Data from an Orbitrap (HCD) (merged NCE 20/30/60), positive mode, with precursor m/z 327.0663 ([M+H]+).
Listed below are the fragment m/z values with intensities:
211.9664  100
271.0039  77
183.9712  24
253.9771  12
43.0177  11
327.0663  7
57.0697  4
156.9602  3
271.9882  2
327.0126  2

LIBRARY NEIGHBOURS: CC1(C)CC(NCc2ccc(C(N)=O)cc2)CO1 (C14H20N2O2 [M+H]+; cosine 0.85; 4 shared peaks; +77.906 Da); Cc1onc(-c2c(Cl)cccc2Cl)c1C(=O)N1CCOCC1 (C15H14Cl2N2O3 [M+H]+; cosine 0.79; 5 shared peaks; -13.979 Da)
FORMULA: C15H16Cl2N2O2
RDBE: 8
SMILES: N(C(=O)c1c(-c2c(Cl)cccc2Cl)noc1C)C(C)(C)C
NAME: N-tert-butyl-3-(2,6-dichlorophenyl)-5-methyl-1,2-oxazole-4-carboxamide
